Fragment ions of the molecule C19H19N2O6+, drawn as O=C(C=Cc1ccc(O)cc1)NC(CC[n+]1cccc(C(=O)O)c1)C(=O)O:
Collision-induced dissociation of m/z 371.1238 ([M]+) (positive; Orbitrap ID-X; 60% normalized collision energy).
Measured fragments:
147.0441: 100 <C9H7O2+>, 202.0866: 27 <C12H12NO2+>
172.0759: 26 <C11H10NO+>, 119.0492: 25 <C8H7O+>
146.0602: 8 <C9H8NO+>, 91.0542: 5 <C7H7+>
118.0652: 4 <C8H8N+>, 145.0649: 2
